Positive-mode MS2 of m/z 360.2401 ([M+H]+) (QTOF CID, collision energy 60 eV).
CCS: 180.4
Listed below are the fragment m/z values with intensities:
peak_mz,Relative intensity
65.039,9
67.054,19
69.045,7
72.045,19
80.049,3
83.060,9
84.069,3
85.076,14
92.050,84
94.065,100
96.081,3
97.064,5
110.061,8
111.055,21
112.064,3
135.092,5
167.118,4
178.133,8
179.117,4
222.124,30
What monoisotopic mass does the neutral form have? 359.2321
Formula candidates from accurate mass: C11H31ClFN9O (+1.1 ppm), C16H30FN5O3 (-1.2 ppm), C19H29N5O2 (+1.9 ppm), C14H27F2N9 (-8.1 ppm); 20 CHNOPSFCl formulas within 10 ppm
From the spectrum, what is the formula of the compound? C19H29N5O2
Main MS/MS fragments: 222.124 C11H16N3O2+; 94.065 C6H8N+; 92.050 C6H6N+
Structure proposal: CN(C)C(=O)N1CCC(C(=O)N2CCN(Cc3cccnc3)CC2)CC1
